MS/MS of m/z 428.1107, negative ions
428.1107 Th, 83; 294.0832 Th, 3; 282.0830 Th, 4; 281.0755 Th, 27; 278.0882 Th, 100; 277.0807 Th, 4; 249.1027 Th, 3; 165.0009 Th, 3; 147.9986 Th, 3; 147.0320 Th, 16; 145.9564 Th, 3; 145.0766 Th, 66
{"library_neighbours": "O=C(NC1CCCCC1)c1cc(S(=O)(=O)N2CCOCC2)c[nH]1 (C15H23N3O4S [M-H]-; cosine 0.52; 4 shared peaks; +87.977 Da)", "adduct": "[M-H]-", "formula": "C21H23N3O3S2", "fragments": "277.0807 C17H13N2S-, 165.0009 C8H5O2S-", "smiles": "N1(S(=O)(=O)c2ccc(-c3csc(Nc4ccc(C)c(C)c4)n3)cc2)CCOCC1", "name": "N-(3,4-dimethylphenyl)-4-[4-(4-morpholinylsulfonyl)phenyl]-1,3-thiazol-2-amine", "instrument": "Orbitrap ID-X", "collision_energy": "stepped or merged NCE 20/60"}
